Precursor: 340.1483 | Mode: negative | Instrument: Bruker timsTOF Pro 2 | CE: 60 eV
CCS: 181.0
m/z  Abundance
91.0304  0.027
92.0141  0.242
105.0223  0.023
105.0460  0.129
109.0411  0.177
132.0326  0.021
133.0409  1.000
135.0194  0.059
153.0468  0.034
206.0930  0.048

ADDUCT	[M-H]-
FORMULA	C16H21F2N3O3
FRAGMENTS	135.0194 C6H3N2O2-, 133.0409 C7H5N2O-, 109.0411 C5H5N2O-, 105.0460 C6H5N2-, 92.0141 C5H2NO-
SMILES	C(Oc1cccc(NC(=O)C2CCCN2C(=O)CCC)n1)C(F)F
